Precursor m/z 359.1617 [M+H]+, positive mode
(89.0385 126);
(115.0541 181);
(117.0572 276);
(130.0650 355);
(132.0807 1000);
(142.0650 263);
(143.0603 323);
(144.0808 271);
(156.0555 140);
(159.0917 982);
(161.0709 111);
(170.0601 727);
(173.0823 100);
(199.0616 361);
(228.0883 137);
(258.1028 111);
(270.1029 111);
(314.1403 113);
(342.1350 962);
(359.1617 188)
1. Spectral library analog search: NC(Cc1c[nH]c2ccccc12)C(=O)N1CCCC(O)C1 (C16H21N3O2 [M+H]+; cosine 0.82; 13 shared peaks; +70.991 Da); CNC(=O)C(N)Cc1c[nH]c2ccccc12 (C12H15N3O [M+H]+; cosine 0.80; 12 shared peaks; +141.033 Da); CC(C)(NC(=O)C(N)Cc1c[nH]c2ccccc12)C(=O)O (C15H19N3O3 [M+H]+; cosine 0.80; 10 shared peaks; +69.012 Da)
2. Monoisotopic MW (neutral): 358.1542
3. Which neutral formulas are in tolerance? C16H29ClF2O2S (-0.2 ppm), C20H18N6O (+0.6 ppm), C13H24F2N2O7 (-2.0 ppm), C10H24F2N8S2 (+3.0 ppm); 38 CHNOPSFCl formulas within 5 ppm
4. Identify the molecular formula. C20H18N6O
5. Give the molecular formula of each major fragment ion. 342.1350 C20H16N5O+; 199.0616 C10H7N4O+; 170.0601 C11H8NO+; 159.0917 C10H11N2+; 144.0808 C10H10N+; 132.0807 C9H10N+; 130.0650 C9H8N+; 117.0572 C8H7N+
6. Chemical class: Tryptamines and derivatives
7. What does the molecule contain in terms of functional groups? amide, primary amine, benzene ring, indole
8. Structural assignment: NC(Cc1c[nH]c2ccccc12)C(=O)NN=Cc1ccc2nccnc2c1
9. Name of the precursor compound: Rhosin
10. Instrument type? Orbitrap ID-X, MSn scans merged into one pseudo-MS2
11. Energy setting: NCE 15/20/40/60 merged
